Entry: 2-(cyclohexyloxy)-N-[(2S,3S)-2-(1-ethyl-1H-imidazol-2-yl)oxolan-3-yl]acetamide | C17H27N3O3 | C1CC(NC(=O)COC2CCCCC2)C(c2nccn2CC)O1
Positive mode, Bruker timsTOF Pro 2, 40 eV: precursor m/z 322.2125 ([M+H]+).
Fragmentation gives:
164.119 100
165.103 50
182.130 37
222.124 34
176.119 34
152.119 28
240.135 24
194.130 22
123.093 19
97.077 19
83.086 17
137.109 15
Collision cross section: 183.5
